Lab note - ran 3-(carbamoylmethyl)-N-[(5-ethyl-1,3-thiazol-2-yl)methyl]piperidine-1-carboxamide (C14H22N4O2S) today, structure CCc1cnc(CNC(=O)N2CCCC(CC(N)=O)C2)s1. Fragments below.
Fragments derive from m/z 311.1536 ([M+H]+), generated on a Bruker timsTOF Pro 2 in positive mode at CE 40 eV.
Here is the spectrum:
strong (>30%): 126.092 [C7H12NO+] 126.038 [C6H8NS+]
medium (5-30%): 169.044 [C7H9N2OS+] 143.118 [C7H15N2O+] 128.034 124.076 [C7H10NO+] 99.027
weak (<5%): 169.097 [C8H13N2O2+] 109.065 [C7H9O+] 108.081 [C7H10N+] 84.081 [C5H10N+] 83.049 [C5H7O+] 81.070 [C6H9+]
